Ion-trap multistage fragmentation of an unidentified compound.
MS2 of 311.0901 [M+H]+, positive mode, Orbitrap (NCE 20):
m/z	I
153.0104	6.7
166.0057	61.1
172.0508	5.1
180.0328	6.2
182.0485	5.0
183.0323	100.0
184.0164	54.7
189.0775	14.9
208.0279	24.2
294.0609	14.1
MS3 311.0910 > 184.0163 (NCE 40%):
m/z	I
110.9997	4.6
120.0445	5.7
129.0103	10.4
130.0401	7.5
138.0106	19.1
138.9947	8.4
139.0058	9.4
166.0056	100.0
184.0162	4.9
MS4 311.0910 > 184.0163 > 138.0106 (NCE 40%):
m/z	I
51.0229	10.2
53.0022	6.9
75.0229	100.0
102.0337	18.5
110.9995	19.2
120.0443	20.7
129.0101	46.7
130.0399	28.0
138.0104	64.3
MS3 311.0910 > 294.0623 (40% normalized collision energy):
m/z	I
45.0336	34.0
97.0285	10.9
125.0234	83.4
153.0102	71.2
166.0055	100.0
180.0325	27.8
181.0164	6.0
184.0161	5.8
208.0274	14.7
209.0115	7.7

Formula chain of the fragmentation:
C13H16ClN4O3+ -(H3N)-> C13H13ClN3O3+
formula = C13H15ClN4O3
smiles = COCCc1nc(CNc2ccc(Cl)cc2C(N)=O)no1
